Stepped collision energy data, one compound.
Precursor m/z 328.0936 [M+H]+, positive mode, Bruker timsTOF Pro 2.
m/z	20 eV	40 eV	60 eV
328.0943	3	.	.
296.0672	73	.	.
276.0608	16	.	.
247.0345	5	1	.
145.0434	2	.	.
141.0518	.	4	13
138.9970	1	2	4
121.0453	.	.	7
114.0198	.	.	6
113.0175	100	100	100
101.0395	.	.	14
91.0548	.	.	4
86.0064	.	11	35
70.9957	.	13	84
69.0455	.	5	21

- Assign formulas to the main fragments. 296.0672 C13H12F2N3OS+; 141.0518 C8H7F2+; 86.0064 C3H4NS+; 69.0455 C3H5N2+
- Give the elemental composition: C14H15F2N3O2S
- Structure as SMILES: COCc1csc(NC(=O)NCCc2ccc(F)c(F)c2)n1
